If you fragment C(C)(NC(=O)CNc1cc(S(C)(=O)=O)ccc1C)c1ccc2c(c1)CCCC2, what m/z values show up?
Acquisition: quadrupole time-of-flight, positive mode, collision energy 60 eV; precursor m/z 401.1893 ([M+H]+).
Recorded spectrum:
# dominant (>30%)
117.071, 131.087, 159.118
# intermediate (5-30%)
91.055, 115.055, 129.071, 130.078, 198.060
